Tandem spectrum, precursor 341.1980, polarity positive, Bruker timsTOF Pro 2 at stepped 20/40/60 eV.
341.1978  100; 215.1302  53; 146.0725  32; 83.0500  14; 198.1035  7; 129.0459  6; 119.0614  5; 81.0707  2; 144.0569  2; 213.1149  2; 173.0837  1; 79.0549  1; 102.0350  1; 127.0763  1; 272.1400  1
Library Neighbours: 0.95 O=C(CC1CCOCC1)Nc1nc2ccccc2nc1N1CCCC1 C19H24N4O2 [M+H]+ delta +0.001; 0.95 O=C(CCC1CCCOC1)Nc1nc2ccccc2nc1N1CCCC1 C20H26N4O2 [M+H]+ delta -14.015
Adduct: [M+H]+
Formula: C19H24N4O2
Fragments: 215.1302 C12H15N4+, 198.1035 C12H12N3+, 146.0725 C8H8N3+, 129.0459 C8H5N2+, 83.0500 C5H7O+
Smiles: n1c(NC(=O)CCC2CCOC2)c(N2CCCC2)nc2ccccc12
Name: 3-(oxolan-3-yl)-N-[3-(pyrrolidin-1-yl)quinoxalin-2-yl]propanamide
